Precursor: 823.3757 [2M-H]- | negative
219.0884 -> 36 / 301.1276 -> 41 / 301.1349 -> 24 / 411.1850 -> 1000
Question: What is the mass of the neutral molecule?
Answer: 412.1911
Question: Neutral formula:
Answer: C22H25FN4O3
Question: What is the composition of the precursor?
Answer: C44H49F2N8O6-
Question: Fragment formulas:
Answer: 219.0884 C10H11N4O2-
Question: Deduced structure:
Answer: C1CN(C(=O)Cc2c(C)nc3cc(=O)[nH]n3c2C)CCC1(O)Cc1ccc(F)cc1
Question: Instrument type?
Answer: Bruker timsTOF Pro 2
Question: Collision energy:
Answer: 40 eV
Question: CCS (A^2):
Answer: 273.7
